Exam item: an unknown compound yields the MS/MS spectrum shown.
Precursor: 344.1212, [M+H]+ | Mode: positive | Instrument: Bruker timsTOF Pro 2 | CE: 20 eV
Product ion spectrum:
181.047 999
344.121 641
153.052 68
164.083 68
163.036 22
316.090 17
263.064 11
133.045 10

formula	C18H15F2N3O2
smiles	Fc1ccc(C2CC2c2nc(-c3coc(C4CCC4)n3)no2)c(F)c1
